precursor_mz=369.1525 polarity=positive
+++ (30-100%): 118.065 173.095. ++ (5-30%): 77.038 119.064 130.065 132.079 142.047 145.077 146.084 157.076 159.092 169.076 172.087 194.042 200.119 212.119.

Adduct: [M+H]+
Formula: C20H18F2N4O
Fragments: 200.119 C12H14N3+; 159.092 C10H11N2+; 142.047 C7H6F2N+; 118.065 C8H8N+; 77.038 C6H5+
Rdbe: 13
Smiles: Cc1c(NC2CCN(c3c(F)cccc3F)C2=O)cnn1-c1ccccc1
Name: 1-(2,6-difluorophenyl)-3-[(5-methyl-1-phenyl-1H-pyrazol-4-yl)amino]pyrrolidin-2-one
Instrument: Bruker timsTOF Pro 2
Collision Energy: 40 eV
Ccs: 189.2
